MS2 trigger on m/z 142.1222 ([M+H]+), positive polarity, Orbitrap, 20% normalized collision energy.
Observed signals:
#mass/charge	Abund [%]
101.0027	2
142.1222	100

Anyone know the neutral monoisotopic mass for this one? 141.1154
Give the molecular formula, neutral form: C8H15NO
Superclass/class: Alkaloids and derivatives > Tropane alkaloids
What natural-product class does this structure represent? Alkaloids; Ornithine alkaloids; Tropane alkaloids
Structure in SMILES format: CN1C2CCC1CC(O)C2
Annotated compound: Tropine
